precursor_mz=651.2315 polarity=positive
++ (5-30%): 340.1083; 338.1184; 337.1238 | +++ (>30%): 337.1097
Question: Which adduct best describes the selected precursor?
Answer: [2M+Na]+
Question: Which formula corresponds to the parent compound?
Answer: C16H18N4OS
Question: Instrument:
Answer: Bruker timsTOF Pro 2
Question: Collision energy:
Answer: 60 eV
Question: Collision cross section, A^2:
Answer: 232.6
